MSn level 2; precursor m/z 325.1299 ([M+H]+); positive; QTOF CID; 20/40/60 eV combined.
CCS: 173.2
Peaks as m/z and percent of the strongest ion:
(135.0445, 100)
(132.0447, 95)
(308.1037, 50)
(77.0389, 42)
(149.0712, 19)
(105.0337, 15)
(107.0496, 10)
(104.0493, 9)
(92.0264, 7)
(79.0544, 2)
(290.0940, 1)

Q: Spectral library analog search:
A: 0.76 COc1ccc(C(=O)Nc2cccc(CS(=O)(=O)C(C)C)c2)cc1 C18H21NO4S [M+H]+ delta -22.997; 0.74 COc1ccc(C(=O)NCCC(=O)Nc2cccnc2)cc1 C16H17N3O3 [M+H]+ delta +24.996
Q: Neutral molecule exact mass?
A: 324.1222
Q: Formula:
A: C17H16N4O3
Q: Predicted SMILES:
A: COc1ccc(-c2nc(CNc3ccccc3C(N)=O)no2)cc1
